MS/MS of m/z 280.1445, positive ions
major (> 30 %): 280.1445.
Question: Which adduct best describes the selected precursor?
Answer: [M+H]+
Question: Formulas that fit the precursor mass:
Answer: C17H17N3O (+0.2 ppm), C9H19ClFN7 (-0.8 ppm), C7H15F2N9O (+1.7 ppm), C9H21N5O3S (+2.6 ppm), C14H18FN3O2 (-3.9 ppm); 7 CHNOPSFCl formulas within 5 ppm
Question: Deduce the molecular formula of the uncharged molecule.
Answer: C17H17N3O
Question: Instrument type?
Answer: Orbitrap ID-X
Question: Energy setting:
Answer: 20% (normalized)
